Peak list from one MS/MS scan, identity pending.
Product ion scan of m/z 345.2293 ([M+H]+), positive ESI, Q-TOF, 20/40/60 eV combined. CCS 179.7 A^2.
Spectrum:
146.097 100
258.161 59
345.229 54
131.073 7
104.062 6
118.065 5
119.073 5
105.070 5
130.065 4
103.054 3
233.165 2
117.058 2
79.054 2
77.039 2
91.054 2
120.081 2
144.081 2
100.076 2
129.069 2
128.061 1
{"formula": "C19H28N4O2", "groups": "amide, tertiary amine, aniline nitrogen, nitrile, benzene ring, morpholine", "smiles": "CC(Nc1ccc(CCN2CCOCC2)cc1)C(=O)N(C)CCC#N"}
